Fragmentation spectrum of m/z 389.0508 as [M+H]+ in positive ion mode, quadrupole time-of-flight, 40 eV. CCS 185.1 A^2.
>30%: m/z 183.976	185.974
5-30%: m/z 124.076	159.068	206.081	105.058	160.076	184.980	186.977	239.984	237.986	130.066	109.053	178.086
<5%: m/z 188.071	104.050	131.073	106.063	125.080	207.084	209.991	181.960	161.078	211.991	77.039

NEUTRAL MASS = 388.0423
FRAGMENTS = 183.976 C7H7BrN+, 159.068 C10H9NO+, 124.076 C7H10NO+
FORMULA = C18H17BrN2O3
RDBE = 11
SMILES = COc1ccccc1NC(=O)C1CC(=O)N(c2ccccc2Br)C1
